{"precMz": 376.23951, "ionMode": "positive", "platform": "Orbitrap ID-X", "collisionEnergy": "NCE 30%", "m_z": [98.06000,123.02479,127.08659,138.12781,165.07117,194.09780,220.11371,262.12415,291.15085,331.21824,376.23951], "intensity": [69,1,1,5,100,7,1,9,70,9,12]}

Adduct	[M+H]+
Neutral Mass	375.2322
Candidate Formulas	C21H30FN3O2 (+0.1 ppm), C12H32F2N7O2P (-0.2 ppm), C22H34NO2P (-1.3 ppm), C19H35FNO3P (-4.3 ppm), C11H31F2N9OS (-4.8 ppm); 18 CHNOPSFCl formulas within 5 ppm
Formula	C21H30FN3O2
Precursor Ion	C21H31FN3O2+
Fragments	291.15085 C16H20FN2O2+; 165.07117 C10H10FO+; 98.06000 C5H8NO+
Name	Pipamperone
Smiles	C1CCCCN1C1(C(N)=O)CCN(CCCC(=O)c2ccc(F)cc2)CC1
